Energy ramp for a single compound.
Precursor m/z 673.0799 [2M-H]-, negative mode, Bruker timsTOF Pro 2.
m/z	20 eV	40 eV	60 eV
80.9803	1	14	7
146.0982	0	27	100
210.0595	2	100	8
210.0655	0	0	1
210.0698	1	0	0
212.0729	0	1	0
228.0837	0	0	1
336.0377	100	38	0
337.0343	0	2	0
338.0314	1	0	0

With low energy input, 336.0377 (C15H14NO4S2-) is the prominent product ion; with high energy input, 146.0982 (C10H12N-) is.
fragments: 336.0377 C15H14NO4S2-, 210.0595 C10H12NO2S-, 146.0982 C10H12N-, 80.9803 C4HS-
formula: C15H15NO4S2
smiles: CC1CCN(S(=O)(=O)c2cc(C(=O)O)cs2)c2ccccc21
